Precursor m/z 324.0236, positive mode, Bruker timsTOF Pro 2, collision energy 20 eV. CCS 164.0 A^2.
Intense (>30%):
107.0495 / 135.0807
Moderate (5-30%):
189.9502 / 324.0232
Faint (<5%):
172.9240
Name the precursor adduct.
[M+H]+
What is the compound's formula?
C14H14BrNO3
Best-matching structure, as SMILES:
CC(Cc1ccc(O)cc1)NC(=O)c1coc(Br)c1
